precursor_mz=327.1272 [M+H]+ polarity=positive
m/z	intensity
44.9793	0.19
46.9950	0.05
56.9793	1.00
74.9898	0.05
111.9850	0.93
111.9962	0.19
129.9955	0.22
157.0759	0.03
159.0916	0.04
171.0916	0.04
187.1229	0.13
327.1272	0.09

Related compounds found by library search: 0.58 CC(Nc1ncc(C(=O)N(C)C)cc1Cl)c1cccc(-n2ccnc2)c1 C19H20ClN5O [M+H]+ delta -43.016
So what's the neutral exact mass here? 326.1201
Empirical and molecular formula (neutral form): C17H18N4OS
Parent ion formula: C17H19N4OS+
Which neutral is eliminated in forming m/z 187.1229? C5H4N2OS
Sum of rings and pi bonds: 11
Substructure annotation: amide, benzene ring, imidazole, thiazole
Candidate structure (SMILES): CC(C)c1nc2ccccc2n1C1CN(C(=O)c2cscn2)C1
Instrument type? Orbitrap ID-X, MSn scans merged into one pseudo-MS2
CE: NCE 20/40/45/60 merged
